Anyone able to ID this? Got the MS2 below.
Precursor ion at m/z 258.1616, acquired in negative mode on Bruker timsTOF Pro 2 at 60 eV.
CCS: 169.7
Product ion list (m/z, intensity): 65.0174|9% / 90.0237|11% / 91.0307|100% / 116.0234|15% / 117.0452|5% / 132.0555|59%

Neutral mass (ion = [M-H]-): 258.1616 + 1.0073 = 259.1689 Da.
Mass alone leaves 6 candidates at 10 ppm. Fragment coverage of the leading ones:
C15H21N3O +1.6 ppm, 88%
C13H26NO2P -4.8 ppm, 60%
C8H18FN9 +7.5 ppm, 64%
The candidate C15H21N3O wins on explained fragment intensity; error +1.6 ppm, RDBE 7.
Peak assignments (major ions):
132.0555 C7H6N3-, loss of C8H14O
117.0452 C7H5N2-, loss of C8H15NO
Fragment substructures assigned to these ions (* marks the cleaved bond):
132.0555 *Nc1ccc(C#N)c(C)n1
117.0452 *c1ccc(C#N)c(C)n1
Conclusion: 6-{[(2,2-dimethyloxan-4-yl)methyl]amino}-2-methylpyridine-3-carbonitrile, C15H21N3O, Cc1nc(NCC2CCOC(C)(C)C2)ccc1C#N.
